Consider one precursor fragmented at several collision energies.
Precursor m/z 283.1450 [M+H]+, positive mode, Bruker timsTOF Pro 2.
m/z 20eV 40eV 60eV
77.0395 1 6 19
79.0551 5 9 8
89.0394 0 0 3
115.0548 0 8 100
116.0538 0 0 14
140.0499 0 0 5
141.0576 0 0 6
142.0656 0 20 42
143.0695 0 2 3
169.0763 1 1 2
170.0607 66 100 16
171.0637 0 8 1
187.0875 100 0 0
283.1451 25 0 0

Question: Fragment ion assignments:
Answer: 187.0875 C11H11N2O+; 170.0607 C11H8NO+; 142.0656 C10H8N+; 77.0395 C6H5+
Question: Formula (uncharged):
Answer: C17H18N2O2
Question: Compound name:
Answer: N-[(1S,4R)-4-(hydroxymethyl)cyclopent-2-en-1-yl]-2-methylquinoline-8-carboxamide
Question: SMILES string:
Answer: c1(C(=O)NC2C=CC(CO)C2)cccc2ccc(C)nc12
